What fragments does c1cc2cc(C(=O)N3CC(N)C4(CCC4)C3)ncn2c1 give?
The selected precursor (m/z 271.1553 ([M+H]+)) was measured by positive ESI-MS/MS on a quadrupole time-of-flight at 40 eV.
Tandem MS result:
[81.071,4] <C6H9+>, [90.035,10] <C6H4N+>, [91.055,2] <C7H7+>, [110.097,4] <C7H12N+>, [117.046,100] <C7H5N2+>, [145.040,55] <C8H5N2O+>
